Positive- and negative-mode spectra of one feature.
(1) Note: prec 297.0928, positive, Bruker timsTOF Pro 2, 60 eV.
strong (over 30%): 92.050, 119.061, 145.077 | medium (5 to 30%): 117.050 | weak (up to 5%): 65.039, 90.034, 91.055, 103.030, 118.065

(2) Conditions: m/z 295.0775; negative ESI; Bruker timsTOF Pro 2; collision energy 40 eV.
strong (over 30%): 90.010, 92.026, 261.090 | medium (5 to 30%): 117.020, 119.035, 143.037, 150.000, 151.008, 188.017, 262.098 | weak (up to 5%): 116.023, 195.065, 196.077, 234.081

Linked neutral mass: 296.0855 from 297.0928 as [M+H]+, 296.0848 from 295.0775 as [M-H]-
Question: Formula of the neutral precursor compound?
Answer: C14H12N6S
Question: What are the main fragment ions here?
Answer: from the [M+H]+ precursor, 145.077 C9H9N2+, 119.061 C7H7N2+
Question: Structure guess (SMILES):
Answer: Cc1ccc2nc(CSc3ncc(C#N)c(N)n3)cn2c1
